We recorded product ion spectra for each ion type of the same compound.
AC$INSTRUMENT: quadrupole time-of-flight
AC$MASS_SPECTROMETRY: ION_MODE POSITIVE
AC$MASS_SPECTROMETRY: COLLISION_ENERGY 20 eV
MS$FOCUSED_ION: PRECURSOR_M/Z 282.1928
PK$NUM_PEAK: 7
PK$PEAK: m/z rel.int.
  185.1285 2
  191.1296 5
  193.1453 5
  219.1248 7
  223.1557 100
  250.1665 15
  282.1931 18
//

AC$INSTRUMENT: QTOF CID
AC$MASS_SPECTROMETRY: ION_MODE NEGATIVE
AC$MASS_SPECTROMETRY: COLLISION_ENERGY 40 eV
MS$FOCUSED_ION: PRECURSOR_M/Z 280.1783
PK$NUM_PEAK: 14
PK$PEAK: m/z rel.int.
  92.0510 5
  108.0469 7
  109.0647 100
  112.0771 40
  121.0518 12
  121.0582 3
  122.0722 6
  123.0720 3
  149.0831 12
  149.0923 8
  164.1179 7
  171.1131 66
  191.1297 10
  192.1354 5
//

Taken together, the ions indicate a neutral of 281.1855 from 282.1928 as [M+H]+, 281.1856 from 280.1783 as [M-H]-.
Q: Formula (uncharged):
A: C13H23N5O2
Q: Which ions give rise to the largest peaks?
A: from the [M+H]+ precursor, 250.1665 C12H20N5O+, 223.1557 C11H19N4O+, 219.1248 C11H15N4O+, 193.1453 C10H17N4+, 191.1296 C10H15N4+
Q: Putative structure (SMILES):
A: CCc1nc(CN2CCCC2(COC)C(=O)NC)n[nH]1
Q: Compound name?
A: 1-[(5-ethyl-1H-1,2,4-triazol-3-yl)methyl]-2-(methoxymethyl)-N-methylpyrrolidine-2-carboxamide
